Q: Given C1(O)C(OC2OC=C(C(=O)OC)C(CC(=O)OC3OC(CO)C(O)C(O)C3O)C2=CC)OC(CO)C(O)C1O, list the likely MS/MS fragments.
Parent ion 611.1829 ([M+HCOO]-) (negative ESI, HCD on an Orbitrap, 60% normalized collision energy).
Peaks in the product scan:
59.013  100 C2H3O2-; 68.998  11 C3HO2-; 69.034  14 C4H5O-; 71.013  43 C3H3O2-; 85.029  10 C4H5O2-; 89.024  25 C3H5O3-; 101.024  34 C4H5O3-; 113.024  12 C5H5O3-.
